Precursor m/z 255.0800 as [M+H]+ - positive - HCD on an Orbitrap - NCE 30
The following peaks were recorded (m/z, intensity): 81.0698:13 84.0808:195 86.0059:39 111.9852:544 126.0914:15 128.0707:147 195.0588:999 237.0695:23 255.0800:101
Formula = C11H14N2O3S
Smiles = O=C(O)CC1CCCCN1C(=O)c1cncs1
